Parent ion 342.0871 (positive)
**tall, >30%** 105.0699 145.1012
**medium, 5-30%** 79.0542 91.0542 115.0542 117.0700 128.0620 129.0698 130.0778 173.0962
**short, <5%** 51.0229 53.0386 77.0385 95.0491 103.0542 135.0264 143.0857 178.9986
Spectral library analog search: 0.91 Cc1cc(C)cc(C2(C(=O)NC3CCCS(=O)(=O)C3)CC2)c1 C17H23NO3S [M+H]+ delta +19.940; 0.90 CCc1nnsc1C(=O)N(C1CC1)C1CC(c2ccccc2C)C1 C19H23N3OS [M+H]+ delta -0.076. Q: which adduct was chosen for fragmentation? [M+H]+. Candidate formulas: C10H9F2N9O3 (+0.5 ppm), C17H15ClF3NO (+1.2 ppm), C8H11F4N9S (+1.2 ppm), C13H11N9OS (-2.6 ppm), C15H14F3N3OS (-3.4 ppm); 45 CHNOPSFCl formulas within 5 ppm. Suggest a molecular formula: C15H14F3N3OS. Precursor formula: C15H15F3N3OS+. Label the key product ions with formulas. 145.1012 C11H13+; 129.0698 C10H9+; 117.0700 C9H9+; 115.0542 C9H7+; 105.0699 C8H9+. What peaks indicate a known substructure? 77.0385 = phenyl. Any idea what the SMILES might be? c1(C2(C(=O)Nc3nnc(C(F)(F)F)s3)CC2)cc(C)cc(C)c1. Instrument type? Orbitrap ID-X, MSn scans merged into one pseudo-MS2. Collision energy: NCE 20/30/40/60 merged.
